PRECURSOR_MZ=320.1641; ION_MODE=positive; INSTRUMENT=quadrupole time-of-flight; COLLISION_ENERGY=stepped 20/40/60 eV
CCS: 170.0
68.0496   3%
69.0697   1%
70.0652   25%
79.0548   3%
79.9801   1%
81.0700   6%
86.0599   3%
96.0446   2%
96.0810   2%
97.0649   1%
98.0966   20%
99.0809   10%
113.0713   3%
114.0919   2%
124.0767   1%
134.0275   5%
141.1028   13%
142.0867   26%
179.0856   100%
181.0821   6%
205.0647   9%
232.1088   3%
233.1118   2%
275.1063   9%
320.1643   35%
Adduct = [M+H]+
Formula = C13H25N3O4S
Precursor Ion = C13H26N3O4S+
Smiles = CCNS(=O)(=O)C1CCN(C(=O)NCCC2CCOC2)C1
